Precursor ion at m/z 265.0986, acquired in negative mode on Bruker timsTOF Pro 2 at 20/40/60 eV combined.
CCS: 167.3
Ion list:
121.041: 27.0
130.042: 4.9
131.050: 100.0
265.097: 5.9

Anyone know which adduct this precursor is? [M-H]-. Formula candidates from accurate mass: C16H14N2O2 (+1.3 ppm), C10H19ClN2O4 (+9.6 ppm), C12H20ClFO3 (-9.9 ppm); 21 CHNOPSFCl formulas within 10 ppm. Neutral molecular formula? C16H14N2O2. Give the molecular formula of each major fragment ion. 131.050 C9H7O-; 130.042 C9H6O-; 121.041 C6H5N2O-. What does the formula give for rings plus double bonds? 11. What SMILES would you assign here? O=C(NCCc1cc2ccccc2o1)c1ccncc1.
